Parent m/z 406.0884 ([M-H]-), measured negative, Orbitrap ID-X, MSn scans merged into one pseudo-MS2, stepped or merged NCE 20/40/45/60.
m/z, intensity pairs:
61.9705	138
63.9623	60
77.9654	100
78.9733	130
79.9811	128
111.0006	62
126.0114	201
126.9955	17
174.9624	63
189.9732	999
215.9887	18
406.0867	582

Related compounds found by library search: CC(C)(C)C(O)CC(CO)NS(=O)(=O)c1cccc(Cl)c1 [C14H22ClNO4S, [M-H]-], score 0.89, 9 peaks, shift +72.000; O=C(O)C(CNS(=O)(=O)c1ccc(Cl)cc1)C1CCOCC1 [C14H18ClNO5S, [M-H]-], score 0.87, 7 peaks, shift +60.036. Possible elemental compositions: C12H18ClN7O7 (+0.1 ppm), C20H22ClNO4S (-0.3 ppm), C21H17F4NOS (-2.5 ppm), C14H18FN3O10 (-4.8 ppm); 91 CHNOPSFCl formulas within 5 ppm. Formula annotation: C20H22ClNO4S. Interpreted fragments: 189.9732 C6H5ClNO2S-, 78.9733 HNO2S-, 61.9705 NOS-. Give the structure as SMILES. Cc1ccc2c(c1CCC(=O)O)CCC(NS(=O)(=O)c1ccc(Cl)cc1)C2. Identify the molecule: terutroban.
